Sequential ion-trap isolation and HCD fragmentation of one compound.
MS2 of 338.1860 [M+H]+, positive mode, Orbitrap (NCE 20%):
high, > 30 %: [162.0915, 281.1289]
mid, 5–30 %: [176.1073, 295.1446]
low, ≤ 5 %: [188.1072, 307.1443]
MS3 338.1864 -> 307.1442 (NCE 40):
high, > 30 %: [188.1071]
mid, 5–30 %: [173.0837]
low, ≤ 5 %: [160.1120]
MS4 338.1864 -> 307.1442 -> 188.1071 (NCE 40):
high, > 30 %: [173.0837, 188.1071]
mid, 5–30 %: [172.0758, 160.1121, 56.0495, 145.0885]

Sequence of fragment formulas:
C20H24N3O2+ -(CH5N)-> C19H19N2O2+ -(C7H5NO)-> C12H14NO+
- Top-ranked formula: C20H23N3O2
- Molecular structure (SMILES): CN1CCC2(C)c3cc(OC(=O)Nc4ccccc4)ccc3N(C)C12
- Structure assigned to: Phenserine
